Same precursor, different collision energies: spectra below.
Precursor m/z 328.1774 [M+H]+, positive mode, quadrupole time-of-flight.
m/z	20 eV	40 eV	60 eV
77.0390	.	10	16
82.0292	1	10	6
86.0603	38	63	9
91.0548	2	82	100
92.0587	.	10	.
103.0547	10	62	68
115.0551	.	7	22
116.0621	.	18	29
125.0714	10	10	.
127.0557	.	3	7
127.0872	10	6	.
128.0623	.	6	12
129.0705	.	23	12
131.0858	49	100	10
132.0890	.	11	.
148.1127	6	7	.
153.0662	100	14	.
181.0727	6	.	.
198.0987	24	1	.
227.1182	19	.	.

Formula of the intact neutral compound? C17H21N5O2
Structure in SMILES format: CN(C)C(=O)Cn1cc(C(=O)NCC2(c3ccccc3)CC2)nn1
